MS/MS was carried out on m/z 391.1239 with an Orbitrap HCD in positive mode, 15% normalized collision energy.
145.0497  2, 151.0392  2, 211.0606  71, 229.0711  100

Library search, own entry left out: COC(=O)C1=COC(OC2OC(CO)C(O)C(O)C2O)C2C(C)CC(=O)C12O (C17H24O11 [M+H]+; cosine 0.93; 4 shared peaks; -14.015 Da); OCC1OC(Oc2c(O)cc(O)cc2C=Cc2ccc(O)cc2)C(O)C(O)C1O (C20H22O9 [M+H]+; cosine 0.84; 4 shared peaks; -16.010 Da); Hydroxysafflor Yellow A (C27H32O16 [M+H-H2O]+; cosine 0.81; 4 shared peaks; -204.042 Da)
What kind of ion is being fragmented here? [M+H]+
How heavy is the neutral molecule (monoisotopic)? 390.1162
Molecular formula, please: C16H22O11
Which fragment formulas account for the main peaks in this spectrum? 229.0711 C10H13O6+; 211.0606 C10H11O5+
Which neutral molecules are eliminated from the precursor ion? C6H10O5 (an anhydrohexose) to 229.0711, C6H12O6 (a hexose) to 211.0606
Which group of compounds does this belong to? Organic oxygen compounds > Organooxygen compounds
In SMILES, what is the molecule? CC1OC(=O)CC2C(C(=O)O)=COC(OC3OC(CO)C(O)C(O)C3O)C12
Taxonomic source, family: Oleaceae
